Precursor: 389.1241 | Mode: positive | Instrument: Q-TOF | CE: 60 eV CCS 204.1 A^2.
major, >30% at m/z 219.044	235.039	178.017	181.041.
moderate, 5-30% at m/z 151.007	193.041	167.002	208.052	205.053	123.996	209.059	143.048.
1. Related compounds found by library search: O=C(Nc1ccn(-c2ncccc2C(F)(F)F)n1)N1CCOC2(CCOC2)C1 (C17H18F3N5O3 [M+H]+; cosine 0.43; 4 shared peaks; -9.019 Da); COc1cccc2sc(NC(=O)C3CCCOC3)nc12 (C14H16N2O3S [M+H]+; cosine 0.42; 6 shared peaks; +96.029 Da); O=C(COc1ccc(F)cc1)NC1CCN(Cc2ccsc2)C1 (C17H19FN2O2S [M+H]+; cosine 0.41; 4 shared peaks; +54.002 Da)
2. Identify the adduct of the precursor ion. [M+H]+
3. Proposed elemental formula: C16H17ClN8O2
4. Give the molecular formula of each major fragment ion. 235.039 C10H8ClN4O+; 209.059 C9H10ClN4+; 178.017 C8H5ClN3+; 123.996 C6H3ClN+
5. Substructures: amide, benzene ring, aryl chloride
6. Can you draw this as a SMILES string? Cc1nc(-c2ccc(NC(=O)c3cn(CC(=O)N(C)C)nn3)cc2Cl)n[nH]1
